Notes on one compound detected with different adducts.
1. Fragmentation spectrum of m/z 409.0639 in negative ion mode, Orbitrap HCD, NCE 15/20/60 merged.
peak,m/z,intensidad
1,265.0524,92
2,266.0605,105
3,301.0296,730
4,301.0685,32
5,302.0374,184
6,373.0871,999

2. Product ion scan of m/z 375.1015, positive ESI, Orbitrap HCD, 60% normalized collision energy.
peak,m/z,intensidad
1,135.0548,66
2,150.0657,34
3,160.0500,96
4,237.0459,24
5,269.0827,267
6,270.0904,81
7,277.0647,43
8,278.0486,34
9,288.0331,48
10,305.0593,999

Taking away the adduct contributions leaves 374.0945 from 409.0639 as [M+Cl]-; 374.0942 from 375.1015 as [M+H]+.
Formula: C18H16ClFN4O2
Fragments: from the [M+H]+ precursor, 305.0593 C17H10ClN4+, 288.0331 C14H8ClFN3O+, 277.0647 C13H11ClFN4+, 160.0500 C8H6N3O+
Smiles: Nc1cc2c(Nc3ccc(F)c(Cl)c3)ncnc2cc1OC1CCOC1
